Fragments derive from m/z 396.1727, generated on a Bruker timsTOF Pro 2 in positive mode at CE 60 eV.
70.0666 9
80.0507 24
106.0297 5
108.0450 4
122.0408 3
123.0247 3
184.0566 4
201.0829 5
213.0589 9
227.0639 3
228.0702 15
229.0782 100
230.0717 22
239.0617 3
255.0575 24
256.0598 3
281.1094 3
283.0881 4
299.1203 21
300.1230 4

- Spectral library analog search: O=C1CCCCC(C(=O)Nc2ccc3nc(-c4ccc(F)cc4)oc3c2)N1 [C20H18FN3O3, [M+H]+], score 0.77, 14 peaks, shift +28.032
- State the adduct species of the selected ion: [M+H]+
- Formula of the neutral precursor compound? C22H22FN3O3
- Which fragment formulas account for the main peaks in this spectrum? 299.1203 C17H16FN2O2+; 283.0881 C16H12FN2O2+; 255.0575 C14H8FN2O2+; 229.0782 C13H10FN2O+; 228.0702 C13H9FN2O+; 213.0589 C13H8FNO+; 201.0829 C12H10FN2+; 70.0666 C4H8N+
- Compound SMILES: c1cc(NC(=O)C2CCCN2C(=O)C(C)C)cc2oc(-c3ccc(F)cc3)nc12
